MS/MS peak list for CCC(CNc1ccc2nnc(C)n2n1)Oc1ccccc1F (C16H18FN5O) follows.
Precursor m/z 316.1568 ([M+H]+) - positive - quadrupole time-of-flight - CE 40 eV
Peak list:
strong (>30%): 149.070 176.094
medium (5-30%): 107.061 122.060 135.067 190.109 204.125
weak (<5%): 123.067
